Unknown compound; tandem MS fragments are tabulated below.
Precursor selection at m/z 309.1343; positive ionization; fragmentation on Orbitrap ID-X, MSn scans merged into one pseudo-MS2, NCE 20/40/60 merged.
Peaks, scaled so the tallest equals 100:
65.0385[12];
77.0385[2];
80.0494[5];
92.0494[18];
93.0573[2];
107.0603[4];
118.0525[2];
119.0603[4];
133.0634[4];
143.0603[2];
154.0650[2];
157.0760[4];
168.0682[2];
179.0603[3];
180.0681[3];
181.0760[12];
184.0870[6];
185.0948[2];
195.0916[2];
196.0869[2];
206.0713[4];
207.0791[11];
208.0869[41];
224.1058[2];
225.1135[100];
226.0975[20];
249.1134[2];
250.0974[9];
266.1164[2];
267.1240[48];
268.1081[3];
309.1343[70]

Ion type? [M+H]+. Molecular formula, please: C17H16N4O2. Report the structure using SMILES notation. CC(=O)Nc1cc(NC(C)=O)cc(-c2nc3ccccc3[nH]2)c1.
